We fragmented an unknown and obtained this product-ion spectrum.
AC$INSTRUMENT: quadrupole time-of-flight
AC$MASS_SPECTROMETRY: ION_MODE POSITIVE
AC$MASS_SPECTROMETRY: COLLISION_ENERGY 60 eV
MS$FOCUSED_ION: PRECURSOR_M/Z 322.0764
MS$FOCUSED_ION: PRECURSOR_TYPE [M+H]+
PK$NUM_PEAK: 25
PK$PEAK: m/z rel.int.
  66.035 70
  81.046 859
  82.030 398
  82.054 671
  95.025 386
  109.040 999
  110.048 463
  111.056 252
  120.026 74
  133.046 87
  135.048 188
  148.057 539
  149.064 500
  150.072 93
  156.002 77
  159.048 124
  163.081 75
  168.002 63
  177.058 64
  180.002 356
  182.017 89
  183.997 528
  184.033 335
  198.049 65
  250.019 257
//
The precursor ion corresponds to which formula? C15H14ClFN3O2+. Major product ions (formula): 183.997 C8H4ClFNO+, 148.057 C9H7FN+, 82.054 C4H6N2+. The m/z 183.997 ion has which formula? C8H4ClFNO+. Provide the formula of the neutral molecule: C15H13ClFN3O2. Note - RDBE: 10. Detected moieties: amide; methoxy; benzene ring; pyrimidine; aryl fluoride; aryl chloride. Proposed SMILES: COc1nccc(C(=O)N2CCCc3ccc(Cl)c(F)c32)n1.
